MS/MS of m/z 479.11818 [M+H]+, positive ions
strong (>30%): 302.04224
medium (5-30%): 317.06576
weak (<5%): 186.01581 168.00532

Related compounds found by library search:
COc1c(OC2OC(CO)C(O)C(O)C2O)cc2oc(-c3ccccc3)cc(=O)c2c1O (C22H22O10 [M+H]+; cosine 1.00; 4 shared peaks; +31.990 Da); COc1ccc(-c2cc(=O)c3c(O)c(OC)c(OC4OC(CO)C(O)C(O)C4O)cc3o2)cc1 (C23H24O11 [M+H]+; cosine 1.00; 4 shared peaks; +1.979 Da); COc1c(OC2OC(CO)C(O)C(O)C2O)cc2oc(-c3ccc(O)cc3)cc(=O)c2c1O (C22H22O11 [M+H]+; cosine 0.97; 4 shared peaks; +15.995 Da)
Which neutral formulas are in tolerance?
C16H15FN10O7 (0.0 ppm), C22H22O12 (-0.5 ppm), C12H23Cl2F2N10O2P (+4.4 ppm), C13H22Cl2F6N6O2 (+4.9 ppm); 219 CHNOPSFCl formulas within 5 ppm
Anyone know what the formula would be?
C22H22O12
Main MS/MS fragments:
317.06576 C16H13O7+; 302.04224 C15H10O7+
What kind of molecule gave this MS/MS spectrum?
Phenylpropanoids and polyketides / Flavonoids
Where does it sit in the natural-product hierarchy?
Shikimates and Phenylpropanoids > Flavonoids
Name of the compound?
Nepitrin
Structure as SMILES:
COc1c(OC2OC(CO)C(O)C(O)C2O)cc2oc(-c3ccc(O)c(O)c3)cc(=O)c2c1O
Source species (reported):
Salvia rosmarinus, Pentanema britannicum, Salvia officinalis, Salvia tomentosa and others
Instrument:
Orbitrap ID-X
Which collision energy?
NCE 60
